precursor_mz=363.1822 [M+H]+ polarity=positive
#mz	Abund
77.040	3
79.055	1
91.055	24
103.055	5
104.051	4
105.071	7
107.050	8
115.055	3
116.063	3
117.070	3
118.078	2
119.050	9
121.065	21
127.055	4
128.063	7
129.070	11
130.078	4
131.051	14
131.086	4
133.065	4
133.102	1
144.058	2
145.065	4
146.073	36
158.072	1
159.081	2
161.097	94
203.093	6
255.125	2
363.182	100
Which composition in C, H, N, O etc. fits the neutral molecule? C21H22N4O2
Substructure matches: amide, methoxy, benzene ring
Tentative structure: COc1ccc(C(NC(=O)Cn2cnc(-c3ccccc3)n2)C2CC2)cc1
Which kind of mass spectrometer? Bruker timsTOF Pro 2
CE: 20/40/60 eV combined
Collision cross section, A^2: 199.4
